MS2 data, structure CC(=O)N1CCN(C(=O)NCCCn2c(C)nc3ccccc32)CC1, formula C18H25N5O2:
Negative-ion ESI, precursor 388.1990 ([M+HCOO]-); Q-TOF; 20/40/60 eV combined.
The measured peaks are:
127.0879 = 0.413 = C6H11N2O-, 131.0613 = 0.162 = C8H7N2-, 214.0984 = 0.022 = C12H12N3O-, 342.1936 = 1.000 = C18H24N5O2-, 343.2012 = 0.035 = C18H25N5O2-
